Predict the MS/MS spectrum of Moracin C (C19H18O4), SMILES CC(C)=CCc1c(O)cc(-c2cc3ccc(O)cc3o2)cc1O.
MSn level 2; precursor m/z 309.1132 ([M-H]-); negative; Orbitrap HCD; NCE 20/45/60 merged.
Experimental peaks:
309.1132 100
265.0496 3
254.0576 15
253.0496 8
226.0625 23
225.0547 5
199.0392 3
157.0286 2
109.0652 5
